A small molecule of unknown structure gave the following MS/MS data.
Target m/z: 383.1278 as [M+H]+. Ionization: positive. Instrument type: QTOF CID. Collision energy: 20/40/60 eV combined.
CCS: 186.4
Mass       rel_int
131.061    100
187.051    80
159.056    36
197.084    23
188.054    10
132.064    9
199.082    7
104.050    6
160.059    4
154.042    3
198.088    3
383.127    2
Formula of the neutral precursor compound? C20H19ClN4O2
What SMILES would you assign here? O=C(Cn1c(=O)cnc2ccccc21)N1CCN(c2cccc(Cl)c2)CC1
